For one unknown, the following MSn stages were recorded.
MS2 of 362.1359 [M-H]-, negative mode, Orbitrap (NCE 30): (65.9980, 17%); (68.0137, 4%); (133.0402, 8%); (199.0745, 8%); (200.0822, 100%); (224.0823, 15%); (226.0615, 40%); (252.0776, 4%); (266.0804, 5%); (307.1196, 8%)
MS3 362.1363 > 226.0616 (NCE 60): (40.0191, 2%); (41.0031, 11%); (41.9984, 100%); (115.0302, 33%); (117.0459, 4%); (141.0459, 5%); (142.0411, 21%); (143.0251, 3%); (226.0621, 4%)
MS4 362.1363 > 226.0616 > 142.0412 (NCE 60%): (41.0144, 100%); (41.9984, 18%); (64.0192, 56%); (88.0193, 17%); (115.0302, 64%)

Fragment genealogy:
C18H16N7O2- -(C6H8N4)-> C12H8N3O2-
formula: C18H17N7O2
smiles: Cc1cc(=O)[nH]c(-c2cccc(NC(=O)c3cn(CCCC#N)nn3)c2)n1
